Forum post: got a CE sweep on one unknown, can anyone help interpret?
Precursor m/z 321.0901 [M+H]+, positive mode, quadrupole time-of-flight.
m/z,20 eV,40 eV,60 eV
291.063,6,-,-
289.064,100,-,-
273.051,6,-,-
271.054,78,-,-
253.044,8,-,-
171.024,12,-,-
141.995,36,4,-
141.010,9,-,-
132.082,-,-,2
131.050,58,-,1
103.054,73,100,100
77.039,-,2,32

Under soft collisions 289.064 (C14H13N2O3S+) leads; under hard collisions 103.054 (C8H7+) leads.
Determine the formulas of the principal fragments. 289.064 C14H13N2O3S+, 271.054 C14H11N2O2S+, 141.995 C5H4NO2S+, 131.050 C9H7O+, 103.054 C8H7+, 77.039 C6H5+. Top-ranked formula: C15H16N2O4S. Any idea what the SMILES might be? COC(C)(C(=O)NCc1nc(C(=O)O)cs1)c1ccccc1.
